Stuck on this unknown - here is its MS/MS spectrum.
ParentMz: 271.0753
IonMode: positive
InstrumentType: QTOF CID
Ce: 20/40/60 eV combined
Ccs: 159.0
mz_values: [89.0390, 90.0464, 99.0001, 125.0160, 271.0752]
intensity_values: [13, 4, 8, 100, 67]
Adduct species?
[M+H]+
Predicted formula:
C14H11ClN4
What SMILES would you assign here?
Clc1cccc(CNc2ccc3nccnc3n2)c1
